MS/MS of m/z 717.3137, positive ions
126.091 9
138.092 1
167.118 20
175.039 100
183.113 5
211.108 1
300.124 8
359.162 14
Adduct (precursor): [2M+H]+
Neutral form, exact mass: 358.1529
Composition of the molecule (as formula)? C19H22N2O5
Note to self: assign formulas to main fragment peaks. 359.162 C19H23N2O5+; 300.124 C17H18NO4+; 175.039 C10H7O3+; 167.118 C9H15N2O+; 126.091 C7H12NO+
Putative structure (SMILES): CNC(=O)C12CCOCC1CN(C(=O)c1coc3ccc(OC)cc13)C2
MS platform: Bruker timsTOF Pro 2
Collision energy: 60 eV
Collision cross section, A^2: 263.6
